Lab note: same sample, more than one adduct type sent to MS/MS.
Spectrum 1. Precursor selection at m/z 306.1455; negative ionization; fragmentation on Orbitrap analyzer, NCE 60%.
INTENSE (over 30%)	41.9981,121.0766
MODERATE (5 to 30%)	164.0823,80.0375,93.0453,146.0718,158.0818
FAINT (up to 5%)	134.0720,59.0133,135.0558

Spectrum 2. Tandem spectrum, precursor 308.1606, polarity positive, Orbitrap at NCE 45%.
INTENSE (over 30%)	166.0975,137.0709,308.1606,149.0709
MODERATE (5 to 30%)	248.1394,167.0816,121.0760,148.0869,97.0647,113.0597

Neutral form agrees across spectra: 307.1528 from 306.1455 as [M-H]-; 307.1533 from 308.1606 as [M+H]+.
formula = C15H21N3O4
fragments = from the [M-H]- precursor, 164.0823 C8H10N3O-, 121.0766 C7H9N2-, 93.0453 C5H5N2-, 80.0375 C4H4N2-, 41.9981 CNO-
smiles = O=C(O)CC1(NC(=O)C2CCc3cncn3C2)CCCOC1
